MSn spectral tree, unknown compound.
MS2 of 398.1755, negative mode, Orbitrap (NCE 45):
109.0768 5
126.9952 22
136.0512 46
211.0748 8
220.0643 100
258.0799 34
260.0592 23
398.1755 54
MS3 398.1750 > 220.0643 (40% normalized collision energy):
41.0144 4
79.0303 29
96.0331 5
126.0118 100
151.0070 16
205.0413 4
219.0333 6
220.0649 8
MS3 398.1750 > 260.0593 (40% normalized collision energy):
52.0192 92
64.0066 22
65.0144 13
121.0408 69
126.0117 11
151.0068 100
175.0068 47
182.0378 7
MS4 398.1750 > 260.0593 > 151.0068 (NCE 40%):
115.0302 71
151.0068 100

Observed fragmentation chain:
C21H25ClN5O- -(C10H14N2O)-> C11H11ClN3-
C21H25ClN5O- -(C8H14N2)-> C13H11ClN3O-
Precursor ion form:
[M-H]-
Which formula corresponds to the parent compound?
C21H26ClN5O
Connectivity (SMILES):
Cc1nn(-c2ccc(Cl)cc2)c(NC(=O)C(C)Cc2c(C)nn(C)c2C)c1C
